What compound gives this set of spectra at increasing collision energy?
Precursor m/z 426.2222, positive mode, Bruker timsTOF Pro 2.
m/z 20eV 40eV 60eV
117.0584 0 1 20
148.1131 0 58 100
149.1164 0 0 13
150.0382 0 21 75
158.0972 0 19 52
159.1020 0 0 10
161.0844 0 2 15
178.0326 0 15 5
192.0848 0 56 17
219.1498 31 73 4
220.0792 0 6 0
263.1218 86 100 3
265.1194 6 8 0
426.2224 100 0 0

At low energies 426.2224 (C24H32N3O2S+) dominates the spectrum; 148.1131 (C10H14N+) does so at high energies.
1. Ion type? [M+H]+
2. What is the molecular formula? C24H31N3O2S
3. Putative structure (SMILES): Cc1cc(C)c(NC(=O)CN(C)CC(=O)N2CCC(C)Sc3ccccc32)c(C)c1
